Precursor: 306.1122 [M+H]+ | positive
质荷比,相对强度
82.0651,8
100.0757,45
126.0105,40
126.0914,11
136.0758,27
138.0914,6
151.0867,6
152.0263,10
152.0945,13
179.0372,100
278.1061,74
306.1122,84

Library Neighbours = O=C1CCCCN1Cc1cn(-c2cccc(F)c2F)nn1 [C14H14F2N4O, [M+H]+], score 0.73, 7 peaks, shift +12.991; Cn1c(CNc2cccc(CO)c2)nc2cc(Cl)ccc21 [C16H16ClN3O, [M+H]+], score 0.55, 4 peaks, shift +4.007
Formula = C14H16ClN5O
Precursor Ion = C14H17ClN5O+
Fragments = 126.0105 C6H5ClN+; 100.0757 C5H10NO+; 82.0651 C5H8N+
Groups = lactam, pyridine, aryl chloride
Smiles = O=C1CCCCN1Cc1cn(Cc2cncc(Cl)c2)nn1
Instrument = Orbitrap ID-X
Collision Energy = NCE 20
